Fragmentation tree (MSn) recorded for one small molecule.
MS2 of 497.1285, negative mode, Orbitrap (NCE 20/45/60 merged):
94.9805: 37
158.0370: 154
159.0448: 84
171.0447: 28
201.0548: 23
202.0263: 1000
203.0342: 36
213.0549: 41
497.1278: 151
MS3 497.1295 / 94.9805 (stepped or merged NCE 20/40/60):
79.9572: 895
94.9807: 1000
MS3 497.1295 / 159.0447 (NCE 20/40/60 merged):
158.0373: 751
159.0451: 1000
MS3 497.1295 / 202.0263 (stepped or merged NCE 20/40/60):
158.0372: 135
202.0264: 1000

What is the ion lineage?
C22H25O13-, minus C12H18O11 gives C10H7O2-
C22H25O13-, minus C11H19O9 gives C11H6O4-
- What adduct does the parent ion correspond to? [M-H]-
- Suggest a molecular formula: C22H26O13
- Which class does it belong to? Organic oxygen compounds > Organooxygen compounds > Carbohydrates and carbohydrate conjugates
- Give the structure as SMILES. O=C(O)c1cc(OC2OC(COC3OCC(O)C(O)C3O)C(O)C(O)C2O)c2ccccc2c1O
